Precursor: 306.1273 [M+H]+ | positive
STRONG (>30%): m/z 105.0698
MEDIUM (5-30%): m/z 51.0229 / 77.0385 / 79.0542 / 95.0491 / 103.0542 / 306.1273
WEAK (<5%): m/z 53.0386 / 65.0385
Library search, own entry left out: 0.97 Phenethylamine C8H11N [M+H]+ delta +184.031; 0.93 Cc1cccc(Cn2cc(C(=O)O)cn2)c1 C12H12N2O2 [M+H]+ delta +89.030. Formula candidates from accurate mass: C9H18F3N3O5 (+0.6 ppm), C15H19N3O2S (+0.7 ppm), C10H22F2NO5P (-1.1 ppm), C14H21ClFNO3 (+2.0 ppm), C10H20ClN7S (+3.5 ppm); 20 CHNOPSFCl formulas within 5 ppm. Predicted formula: C15H19N3O2S. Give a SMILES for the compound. Cc1ccccc1CSc1n[nH]c(=O)n1CC1CCCO1. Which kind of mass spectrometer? Orbitrap ID-X, MSn scans merged into one pseudo-MS2. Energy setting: stepped or merged NCE 20/30/40/60.
